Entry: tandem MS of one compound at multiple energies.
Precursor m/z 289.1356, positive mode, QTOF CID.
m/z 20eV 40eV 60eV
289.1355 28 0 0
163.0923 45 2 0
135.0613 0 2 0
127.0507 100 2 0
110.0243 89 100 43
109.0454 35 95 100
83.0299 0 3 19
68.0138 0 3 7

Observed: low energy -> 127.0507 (C5H7N2O2+) base peak; high energy -> 109.0454 (C7H6F+) base peak.
- Which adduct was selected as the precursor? [M+H]+
- Assigned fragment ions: 163.0923 C11H12F+, 127.0507 C5H7N2O2+, 110.0243 C5H4NO2+, 109.0454 C7H6F+
- Elemental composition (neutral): C16H17FN2O2
- What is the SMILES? Cc1ocnc1C(=O)NC1CCC(c2cccc(F)c2)C1
